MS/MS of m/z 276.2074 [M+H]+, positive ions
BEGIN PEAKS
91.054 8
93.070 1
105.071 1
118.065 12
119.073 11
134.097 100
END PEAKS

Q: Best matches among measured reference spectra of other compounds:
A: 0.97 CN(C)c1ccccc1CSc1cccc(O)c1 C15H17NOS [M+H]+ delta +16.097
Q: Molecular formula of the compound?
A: C16H25N3O
Q: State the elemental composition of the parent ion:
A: C16H26N3O+
Q: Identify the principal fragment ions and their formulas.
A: 134.097 C9H12N+, 119.073 C8H9N+, 118.065 C8H8N+, 91.054 C7H7+
Q: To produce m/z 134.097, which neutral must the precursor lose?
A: C7H14N2O
Q: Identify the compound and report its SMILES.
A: CN(C)c1ccccc1CNC1(C(N)=O)CCCCC1
Q: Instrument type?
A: Bruker timsTOF Pro 2
Q: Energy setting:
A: 40 eV
Q: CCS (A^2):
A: 162.2
